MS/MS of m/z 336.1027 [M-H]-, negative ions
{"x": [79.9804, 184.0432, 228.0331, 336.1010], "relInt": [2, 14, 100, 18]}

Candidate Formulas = C15H19N3O4S (+1.0 ppm), C14H17FN5O2P (-1.2 ppm), C10H17F2N7O2S (-9.7 ppm); 67 CHNOPSFCl formulas within 10 ppm
Formula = C15H19N3O4S
Precursor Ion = C15H18N3O4S-
Fragments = 228.0331 C9H10NO4S-; 184.0432 C8H10NO2S-
Groups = carboxylic acid, sulfonamide, benzene ring, pyrazole
Smiles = CCc1cc(CNS(=O)(=O)c2cc(C(=O)O)cc(C)c2C)[nH]n1
Instrument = Bruker timsTOF Pro 2
Collision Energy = 20 eV
Ccs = 181.6
